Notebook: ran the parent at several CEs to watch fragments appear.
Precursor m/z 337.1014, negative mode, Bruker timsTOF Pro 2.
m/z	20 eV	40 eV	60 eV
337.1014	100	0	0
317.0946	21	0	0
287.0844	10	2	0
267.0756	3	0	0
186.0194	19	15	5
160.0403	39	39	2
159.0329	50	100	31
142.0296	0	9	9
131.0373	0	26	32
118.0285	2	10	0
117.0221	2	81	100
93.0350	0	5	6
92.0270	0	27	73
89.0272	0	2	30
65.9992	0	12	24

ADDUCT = [M-H]-
FRAGMENTS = 317.0946 C16H14FN2O4-, 186.0194 C10H4NO3-, 160.0403 C9H6NO2-, 159.0329 C9H5NO2-, 131.0373 C8H5NO-, 92.0270 C6H4O-, 89.0272 C6H3N-
FORMULA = C16H16F2N2O4
SMILES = O=C(c1cc(-c2cccc(O)c2)on1)N1CCC(F)(F)C(CO)C1
NAME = 3-{3-[4,4-difluoro-3-(hydroxymethyl)piperidine-1-carbonyl]-1,2-oxazol-5-yl}phenol
